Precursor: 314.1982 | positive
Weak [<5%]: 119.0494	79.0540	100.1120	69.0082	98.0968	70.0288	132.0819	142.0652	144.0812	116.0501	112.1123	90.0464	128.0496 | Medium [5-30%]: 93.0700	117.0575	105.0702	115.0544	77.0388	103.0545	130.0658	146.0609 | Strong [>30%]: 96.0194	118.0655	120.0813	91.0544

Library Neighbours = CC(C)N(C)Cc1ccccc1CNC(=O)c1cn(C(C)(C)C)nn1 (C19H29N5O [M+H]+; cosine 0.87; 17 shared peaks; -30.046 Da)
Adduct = [M+H]+
Formula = C17H23N5O
Fragments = 120.0813 C8H10N+, 118.0655 C8H8N+, 96.0194 C3H2N3O+
Diagnostic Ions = 91.0544 = benzyl/tropylium, 77.0388 = phenyl
Rdbe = 9
Smiles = O=C(NCc1ccccc1CN1CCCCCC1)c1c[nH]nn1
Instrument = Bruker timsTOF Pro 2
Collision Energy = 60 eV
Ccs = 174.3
